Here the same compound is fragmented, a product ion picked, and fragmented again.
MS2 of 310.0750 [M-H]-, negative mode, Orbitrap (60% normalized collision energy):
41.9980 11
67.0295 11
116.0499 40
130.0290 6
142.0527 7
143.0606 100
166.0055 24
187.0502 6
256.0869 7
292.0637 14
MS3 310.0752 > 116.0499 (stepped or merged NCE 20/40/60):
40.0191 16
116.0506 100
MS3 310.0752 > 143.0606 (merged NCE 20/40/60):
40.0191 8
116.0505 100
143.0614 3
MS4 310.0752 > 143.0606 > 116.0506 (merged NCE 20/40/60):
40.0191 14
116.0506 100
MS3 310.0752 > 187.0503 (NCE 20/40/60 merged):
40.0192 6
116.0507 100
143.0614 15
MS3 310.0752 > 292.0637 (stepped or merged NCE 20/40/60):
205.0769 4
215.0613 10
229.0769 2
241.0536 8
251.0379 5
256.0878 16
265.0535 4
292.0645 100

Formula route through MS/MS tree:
C17H13ClN3O- -(C9H7ClN2O)-> C8H6N-
C17H13ClN3O- -(C8H6ClNO)-> C9H7N2- -(CHN)-> C8H6N-
C17H13ClN3O- -(H2O)-> C17H11ClN3-
Formula: C17H14ClN3O
Smiles: c1(C(=O)Nc2cccc(Cl)c2C)ccc(-n2cccn2)cc1
